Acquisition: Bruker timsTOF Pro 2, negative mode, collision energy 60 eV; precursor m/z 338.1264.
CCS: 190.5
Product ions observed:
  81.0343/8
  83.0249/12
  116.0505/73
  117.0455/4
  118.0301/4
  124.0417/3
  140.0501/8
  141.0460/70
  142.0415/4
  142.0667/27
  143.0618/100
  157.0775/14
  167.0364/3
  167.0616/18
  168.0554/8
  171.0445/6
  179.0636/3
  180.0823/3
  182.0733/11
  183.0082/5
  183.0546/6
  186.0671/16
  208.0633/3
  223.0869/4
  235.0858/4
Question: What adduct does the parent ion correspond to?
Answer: [M-H]-
Question: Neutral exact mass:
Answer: 339.1331
Question: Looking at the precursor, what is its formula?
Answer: C17H16N5O3-
Question: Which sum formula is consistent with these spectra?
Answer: C17H17N5O3
Question: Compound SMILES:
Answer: Cc1occc1C(=O)NC(C)c1ccc(-n2cc(C(N)=O)nn2)cc1
Question: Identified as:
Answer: 1-(4-{1-[(2-methylfuran-3-yl)formamido]ethyl}phenyl)-1H-1,2,3-triazole-4-carboxamide
